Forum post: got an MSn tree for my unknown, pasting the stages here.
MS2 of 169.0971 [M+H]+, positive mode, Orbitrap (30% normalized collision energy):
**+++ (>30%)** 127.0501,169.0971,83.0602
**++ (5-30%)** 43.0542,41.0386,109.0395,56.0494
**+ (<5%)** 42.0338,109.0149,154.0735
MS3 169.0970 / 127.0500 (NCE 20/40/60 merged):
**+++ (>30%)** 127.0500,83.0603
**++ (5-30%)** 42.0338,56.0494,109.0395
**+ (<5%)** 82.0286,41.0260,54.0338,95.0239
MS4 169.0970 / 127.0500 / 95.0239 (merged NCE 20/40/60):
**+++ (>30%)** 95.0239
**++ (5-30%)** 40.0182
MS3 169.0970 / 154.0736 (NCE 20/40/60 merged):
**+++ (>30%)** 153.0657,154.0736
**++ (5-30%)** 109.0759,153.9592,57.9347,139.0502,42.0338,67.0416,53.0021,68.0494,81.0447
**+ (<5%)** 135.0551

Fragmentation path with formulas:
C8H13N2O2+, minus C3H6 gives C5H7N2O2+, minus CH4O gives C4H3N2O+
C8H13N2O2+, minus CH3 gives C7H10N2O2+
1. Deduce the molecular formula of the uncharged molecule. C8H12N2O2
2. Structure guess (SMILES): CC(C)c1cc(C(=O)O)n(C)n1
